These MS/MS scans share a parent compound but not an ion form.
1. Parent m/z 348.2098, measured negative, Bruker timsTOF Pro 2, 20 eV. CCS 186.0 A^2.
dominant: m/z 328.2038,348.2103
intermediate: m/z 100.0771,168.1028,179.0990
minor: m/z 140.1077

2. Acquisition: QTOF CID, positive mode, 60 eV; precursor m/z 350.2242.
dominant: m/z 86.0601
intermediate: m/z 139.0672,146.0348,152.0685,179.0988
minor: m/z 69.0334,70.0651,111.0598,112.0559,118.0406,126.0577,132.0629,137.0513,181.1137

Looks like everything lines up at 349.2171 from 348.2098 as [M-H]-, 349.2169 from 350.2242 as [M+H]+ neutral.
Q: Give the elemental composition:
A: C19H28FN3O2
Q: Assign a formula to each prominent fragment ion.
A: from the [M+H]+ precursor, 181.1137 C10H14FN2+; 179.0988 C10H12FN2+; 139.0672 C7H8FN2+; 86.0601 C4H8NO+; 69.0334 C4H5O+
Q: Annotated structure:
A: CC(C)(C)C(=O)NCCCC(=O)Nc1c(F)cccc1N1CCCC1
Q: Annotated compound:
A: 4-(2,2-dimethylpropanamido)-N-[2-fluoro-6-(pyrrolidin-1-yl)phenyl]butanamide
